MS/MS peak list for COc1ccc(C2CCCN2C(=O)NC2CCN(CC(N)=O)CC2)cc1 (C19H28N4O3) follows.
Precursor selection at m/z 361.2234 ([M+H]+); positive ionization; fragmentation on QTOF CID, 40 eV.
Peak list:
s [above 30% of base peak]: 139.0872	161.0968	184.1090
m [5-30%]: 91.0543	96.0811	119.0496	121.0652	135.0445	141.1029	146.0730	204.1023
w [below 5%]: 87.0553	107.0494	129.0705	176.1080	178.1228
Ion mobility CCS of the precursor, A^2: 190.1
